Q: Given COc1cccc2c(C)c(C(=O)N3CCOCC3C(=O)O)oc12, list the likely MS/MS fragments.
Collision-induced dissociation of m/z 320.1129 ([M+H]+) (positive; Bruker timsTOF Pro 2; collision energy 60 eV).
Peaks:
mz_array = [189.0556,174.0325,161.0611,146.0372,133.0658,131.0503,118.0423,115.0549,105.0709,103.0550,102.0476,90.0469,89.0392,79.0545,77.0391]
intensity_array = [0.42,0.33,0.07,0.20,0.93,0.09,0.85,0.05,0.06,1.00,0.07,0.47,0.19,0.09,0.51]
label = ["C11H9O3+","","C10H9O2+","C9H6O2+","C9H9O+","C9H7O+","C8H6O+","C9H7+","C8H9+","C8H7+","C8H6+","","","","C6H5+"]
